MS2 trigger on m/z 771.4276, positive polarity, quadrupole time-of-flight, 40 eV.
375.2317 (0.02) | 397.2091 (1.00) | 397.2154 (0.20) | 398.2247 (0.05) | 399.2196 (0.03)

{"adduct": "[2M+Na]+", "formula": "C21H30N2O4"}
